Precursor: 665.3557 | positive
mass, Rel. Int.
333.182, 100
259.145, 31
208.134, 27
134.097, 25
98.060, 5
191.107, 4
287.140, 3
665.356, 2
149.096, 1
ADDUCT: [2M+H]+
FORMULA: C18H24N2O4
SMILES: CCOC(=O)C(Cc1ccc(C)cc1)NC(=O)C1CCCC(=O)N1
INSTRUMENT: Bruker timsTOF Pro 2
COLLISION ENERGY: 20/40/60 eV combined
CCS: 247.8
